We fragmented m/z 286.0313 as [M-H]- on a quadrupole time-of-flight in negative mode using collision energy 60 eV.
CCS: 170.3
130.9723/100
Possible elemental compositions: C12H14ClNO3S (+1.0 ppm), C7H9ClF3N5O2 (-3.9 ppm), C10H13N3O3S2 (-4.4 ppm), C11H3F2N7O (+6.5 ppm); 46 CHNOPSFCl formulas within 10 ppm. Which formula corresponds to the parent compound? C12H14ClNO3S. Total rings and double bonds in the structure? 6. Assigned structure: CC1CN(C(=O)c2scc(C)c2Cl)CC1C(=O)O. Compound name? rac-(3R,4R)-1-(3-chloro-4-methylthiophene-2-carbonyl)-4-methylpyrrolidine-3-carboxylic acid.
